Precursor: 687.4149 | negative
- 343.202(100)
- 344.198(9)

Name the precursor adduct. [2M-H]-. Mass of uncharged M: 344.2100. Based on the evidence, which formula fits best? C20H28N2O3. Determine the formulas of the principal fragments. 343.202 C20H27N2O3-. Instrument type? Bruker timsTOF Pro 2. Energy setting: stepped 20/40/60 eV. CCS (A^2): 272.2.
